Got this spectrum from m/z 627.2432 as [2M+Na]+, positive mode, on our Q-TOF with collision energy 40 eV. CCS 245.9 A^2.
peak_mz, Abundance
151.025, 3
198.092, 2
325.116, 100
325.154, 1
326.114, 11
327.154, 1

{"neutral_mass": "302.1267", "formula": "C16H18N2O4", "smiles": "Cc1cccc(CC(CNC(=O)c2ncoc2C)C(=O)O)c1", "name": "3-[(5-methyl-1,3-oxazol-4-yl)formamido]-2-[(3-methylphenyl)methyl]propanoic acid"}
